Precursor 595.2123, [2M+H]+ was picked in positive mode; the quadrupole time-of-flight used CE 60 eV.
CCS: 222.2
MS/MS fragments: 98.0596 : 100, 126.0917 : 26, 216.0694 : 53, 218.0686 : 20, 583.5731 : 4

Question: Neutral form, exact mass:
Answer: 297.1035
Question: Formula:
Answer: C14H19NO4S
Question: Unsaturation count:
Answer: 6
Question: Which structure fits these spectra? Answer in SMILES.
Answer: CS(=O)(=O)c1ccc(OCCNC(=O)C2CCC2)cc1
